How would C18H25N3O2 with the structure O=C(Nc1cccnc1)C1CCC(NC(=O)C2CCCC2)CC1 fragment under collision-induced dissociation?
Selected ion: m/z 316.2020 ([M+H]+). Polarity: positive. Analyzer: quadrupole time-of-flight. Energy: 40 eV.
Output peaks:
Large [above 30% of base peak] at m/z 126.092 [C7H12NO+]; 95.061 [C5H7N2+]; 121.040 [C6H5N2O+]; 203.119 [C12H15N2O+]; 69.070 [C5H9+].
Medium [5-30%] at m/z 83.086 [C6H11+]; 78.034 [C5H4N+]; 220.145 [C12H18N3O+]; 81.070 [C6H9+]; 114.092 [C6H12NO+]; 202.134 [C12H16N3+].
Small [below 5%] at m/z 185.108 [C12H13N2+]; 149.071 [C8H9N2O+]; 109.065 [C7H9O+]; 97.066 [C6H9O+]; 175.123 [C11H15N2+]; 98.097 [C6H12N+]; 108.081 [C7H10N+].
CCS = 181.5
